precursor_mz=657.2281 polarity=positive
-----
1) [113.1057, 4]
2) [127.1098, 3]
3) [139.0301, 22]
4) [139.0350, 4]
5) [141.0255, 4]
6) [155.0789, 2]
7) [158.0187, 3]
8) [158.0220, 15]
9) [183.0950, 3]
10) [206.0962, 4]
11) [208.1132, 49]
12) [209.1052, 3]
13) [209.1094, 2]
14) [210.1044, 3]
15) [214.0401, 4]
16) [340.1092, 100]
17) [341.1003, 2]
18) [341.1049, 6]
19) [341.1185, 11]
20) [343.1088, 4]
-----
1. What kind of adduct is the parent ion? [2M+Na]+
2. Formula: C16H19N3O2S
3. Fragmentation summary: 340.1092 C16H19N3NaO2S+; 158.0220 C7H5NNaO2+
4. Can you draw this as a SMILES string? Cc1csc(C2CCCN(C(=O)Cn3ccccc3=O)C2)n1
5. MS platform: Bruker timsTOF Pro 2
6. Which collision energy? 60 eV
7. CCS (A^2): 242.6
